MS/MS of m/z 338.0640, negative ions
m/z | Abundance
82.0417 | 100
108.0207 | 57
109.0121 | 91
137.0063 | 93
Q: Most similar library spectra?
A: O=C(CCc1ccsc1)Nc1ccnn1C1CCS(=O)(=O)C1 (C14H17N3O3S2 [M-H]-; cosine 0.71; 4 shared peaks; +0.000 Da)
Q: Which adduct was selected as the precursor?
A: [M-H]-
Q: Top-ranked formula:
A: C14H17N3O3S2
Q: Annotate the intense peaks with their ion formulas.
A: 137.0063 C7H5OS-; 109.0121 C6H5S-; 108.0207 C4H2N3O-; 82.0417 C3H4N3-
Q: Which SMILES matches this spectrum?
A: Cc1ccc(CC(=O)Nc2ccnn2C2CCS(=O)(=O)C2)s1
Q: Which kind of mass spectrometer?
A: Bruker timsTOF Pro 2
Q: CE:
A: 60 eV
Q: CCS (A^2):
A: 252.7
